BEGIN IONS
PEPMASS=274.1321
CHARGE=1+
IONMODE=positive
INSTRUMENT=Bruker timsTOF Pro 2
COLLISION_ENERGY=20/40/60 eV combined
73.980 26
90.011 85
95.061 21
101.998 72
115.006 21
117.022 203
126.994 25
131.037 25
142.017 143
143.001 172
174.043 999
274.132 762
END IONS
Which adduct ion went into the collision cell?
[M+H]+
What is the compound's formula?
C12H20ClN3O2
Give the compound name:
2-[(5-chloro-2-methoxypyrimidin-4-yl)(methyl)amino]-4-methylpentan-1-ol
Structure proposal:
C(C)(C)CC(CO)N(C)c1nc(OC)ncc1Cl
